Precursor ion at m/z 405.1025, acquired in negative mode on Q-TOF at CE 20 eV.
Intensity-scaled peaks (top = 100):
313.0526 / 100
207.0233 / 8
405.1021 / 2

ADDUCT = [M-H]-
FORMULA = C21H18N4O3S
FRAGMENTS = 207.0233 C9H7N2O2S-
NAME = 1-phenyl-N-{4-[(pyridin-4-yl)methoxy]phenyl}-1H-pyrazole-4-sulfonamide
SMILES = O=S(=O)(Nc1ccc(OCc2ccncc2)cc1)c1cnn(-c2ccccc2)c1
